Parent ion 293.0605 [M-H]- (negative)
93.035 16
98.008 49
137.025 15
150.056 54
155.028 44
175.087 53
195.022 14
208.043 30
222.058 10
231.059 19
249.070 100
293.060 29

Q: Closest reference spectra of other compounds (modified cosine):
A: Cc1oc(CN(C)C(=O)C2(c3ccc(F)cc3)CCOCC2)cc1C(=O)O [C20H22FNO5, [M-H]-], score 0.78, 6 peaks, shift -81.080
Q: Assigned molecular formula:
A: C13H14N2O4S
Q: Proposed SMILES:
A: C(=O)(c1scnc1C)N(C)Cc1cc(C(=O)O)c(C)o1
Q: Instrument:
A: Bruker timsTOF Pro 2
Q: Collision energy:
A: 20 eV
Q: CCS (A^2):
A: 176.5
